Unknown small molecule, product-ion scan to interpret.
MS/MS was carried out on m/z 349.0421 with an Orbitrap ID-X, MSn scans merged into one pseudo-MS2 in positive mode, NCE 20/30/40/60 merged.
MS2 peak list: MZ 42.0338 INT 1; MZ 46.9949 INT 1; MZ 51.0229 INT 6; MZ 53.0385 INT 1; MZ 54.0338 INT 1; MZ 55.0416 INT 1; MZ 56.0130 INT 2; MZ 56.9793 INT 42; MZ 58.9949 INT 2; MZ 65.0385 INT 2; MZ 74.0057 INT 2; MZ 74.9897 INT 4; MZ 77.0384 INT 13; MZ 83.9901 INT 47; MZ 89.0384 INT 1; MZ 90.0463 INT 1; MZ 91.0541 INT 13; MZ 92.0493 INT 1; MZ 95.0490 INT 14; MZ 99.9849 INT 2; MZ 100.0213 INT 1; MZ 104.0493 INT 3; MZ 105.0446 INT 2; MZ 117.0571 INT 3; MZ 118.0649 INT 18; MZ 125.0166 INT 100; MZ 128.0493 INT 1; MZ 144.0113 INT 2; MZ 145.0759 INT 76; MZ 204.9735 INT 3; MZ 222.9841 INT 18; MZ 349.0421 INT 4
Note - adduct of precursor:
[M+H]+
Composition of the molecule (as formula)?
C14H12N4O3S2
Structure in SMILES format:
Cc1ncc(C(=O)NS(=O)(=O)c2cnn(-c3ccccc3)c2)s1
